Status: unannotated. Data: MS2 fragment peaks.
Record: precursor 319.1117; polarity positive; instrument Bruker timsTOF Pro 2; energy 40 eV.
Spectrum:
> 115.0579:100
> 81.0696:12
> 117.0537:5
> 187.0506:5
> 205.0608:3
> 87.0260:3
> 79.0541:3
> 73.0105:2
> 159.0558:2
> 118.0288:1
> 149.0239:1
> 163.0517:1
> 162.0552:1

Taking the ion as [M+H]+, the neutral mass is 319.1117 - 1.0073 = 318.1044 Da.
Of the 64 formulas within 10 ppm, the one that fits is C16H18N2O3S (+1.9 ppm, RDBE 9).
MS2 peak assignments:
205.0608 C10H9N2O3+, loss of C6H10S
187.0506 C10H7N2O2+, loss of C6H12OS
115.0579 C6H11S+, loss of C10H8N2O3
81.0696 C6H9+, loss of C10H10N2O3S
It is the C16H18N2O3S compound drawn as Cc1nnc(-c2cccc(C(=O)OCC3CCSCC3)c2)o1.
